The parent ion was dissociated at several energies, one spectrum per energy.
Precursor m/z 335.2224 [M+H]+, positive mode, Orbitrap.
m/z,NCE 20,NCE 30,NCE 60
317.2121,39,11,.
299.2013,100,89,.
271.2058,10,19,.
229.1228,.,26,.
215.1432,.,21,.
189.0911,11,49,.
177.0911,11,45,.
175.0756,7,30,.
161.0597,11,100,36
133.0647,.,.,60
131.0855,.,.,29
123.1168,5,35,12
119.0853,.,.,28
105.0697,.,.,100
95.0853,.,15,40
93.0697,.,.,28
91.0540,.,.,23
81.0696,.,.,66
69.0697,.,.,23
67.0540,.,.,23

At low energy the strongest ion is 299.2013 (C20H27O2+), but at high energy 105.0697 (C8H9+) outgrows it.
Fragments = 317.2121 C20H29O3+; 299.2013 C20H27O2+; 271.2058 C19H27O+; 229.1228 C15H17O2+; 215.1432 C15H19O+; 189.0911 C12H13O2+; 177.0911 C11H13O2+; 175.0756 C11H11O2+
Formula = C20H30O4
Class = Naphthofurans
Smiles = CC1C2=CC(=O)OC2(O)CC2C1CCC1C(C)(C)CCC(O)C21C
